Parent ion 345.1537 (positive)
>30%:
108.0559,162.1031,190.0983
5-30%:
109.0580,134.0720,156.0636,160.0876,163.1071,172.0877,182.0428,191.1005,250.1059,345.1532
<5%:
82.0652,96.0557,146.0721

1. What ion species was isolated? [M+H]+
2. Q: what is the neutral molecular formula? C15H19F3N4O2
3. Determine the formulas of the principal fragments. 162.1031 C9H12N3+; 156.0636 C5H9F3NO+; 108.0559 C5H6N3+
4. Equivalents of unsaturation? 7
5. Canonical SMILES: O=C(C1CCN(c2cnccn2)CC1)N1CCC(O)(C(F)(F)F)C1
6. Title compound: 1-[1-(pyrazin-2-yl)piperidine-4-carbonyl]-3-(trifluoromethyl)pyrrolidin-3-ol
7. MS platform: Bruker timsTOF Pro 2
8. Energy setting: 40 eV
9. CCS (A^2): 176.1
